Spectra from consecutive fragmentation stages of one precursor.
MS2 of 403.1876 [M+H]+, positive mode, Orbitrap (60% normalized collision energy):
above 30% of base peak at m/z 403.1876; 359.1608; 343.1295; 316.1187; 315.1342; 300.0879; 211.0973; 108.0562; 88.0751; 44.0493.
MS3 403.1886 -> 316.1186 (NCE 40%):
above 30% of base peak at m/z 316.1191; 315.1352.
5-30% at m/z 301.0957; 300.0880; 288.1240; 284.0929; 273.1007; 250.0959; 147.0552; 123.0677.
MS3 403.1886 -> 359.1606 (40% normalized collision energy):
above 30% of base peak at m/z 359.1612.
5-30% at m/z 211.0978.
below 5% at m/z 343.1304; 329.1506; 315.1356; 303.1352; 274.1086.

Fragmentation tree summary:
C22H23N6O2+ -(C4H9NO)-> C18H14N5O+
C22H23N6O2+ -(C2H4O)-> C20H19N6O+
Q: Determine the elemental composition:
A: C22H22N6O2
Q: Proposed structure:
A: COc1ccc(Nc2nc(N3CCOCC3)c3cnn(-c4ccccc4)c3n2)cc1
